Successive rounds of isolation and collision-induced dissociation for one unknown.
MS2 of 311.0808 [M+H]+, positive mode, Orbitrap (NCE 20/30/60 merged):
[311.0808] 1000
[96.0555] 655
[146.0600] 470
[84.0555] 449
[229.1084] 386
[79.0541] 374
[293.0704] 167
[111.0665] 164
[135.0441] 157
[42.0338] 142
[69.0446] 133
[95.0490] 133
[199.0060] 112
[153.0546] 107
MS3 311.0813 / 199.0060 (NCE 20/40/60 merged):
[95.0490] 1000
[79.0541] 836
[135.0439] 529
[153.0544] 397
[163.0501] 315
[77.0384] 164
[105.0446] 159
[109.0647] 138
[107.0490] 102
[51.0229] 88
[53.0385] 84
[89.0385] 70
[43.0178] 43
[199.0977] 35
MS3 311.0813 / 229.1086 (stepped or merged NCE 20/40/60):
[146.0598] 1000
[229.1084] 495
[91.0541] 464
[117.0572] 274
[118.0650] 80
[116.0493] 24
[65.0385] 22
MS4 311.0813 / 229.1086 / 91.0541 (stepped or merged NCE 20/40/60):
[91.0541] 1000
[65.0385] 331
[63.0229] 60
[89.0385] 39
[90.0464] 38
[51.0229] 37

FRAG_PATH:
C12H15N4O4S+, minus C4H8N4 gives C8H7O4S+
{"formula": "C12H14N4O4S", "smiles": "c1cc(S(=O)(=O)NCc2nncn2C)cc(C)c1C(=O)O"}
